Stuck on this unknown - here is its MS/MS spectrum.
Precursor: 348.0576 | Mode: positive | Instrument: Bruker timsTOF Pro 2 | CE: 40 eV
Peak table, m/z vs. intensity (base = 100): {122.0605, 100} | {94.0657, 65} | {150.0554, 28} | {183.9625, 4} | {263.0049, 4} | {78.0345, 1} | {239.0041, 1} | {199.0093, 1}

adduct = [M+H]+
formula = C16H14ClN3O2S
smiles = c1(C(=O)N(C)c2nc3cc(Cl)ccc3s2)oc(C2CC2)nc1C
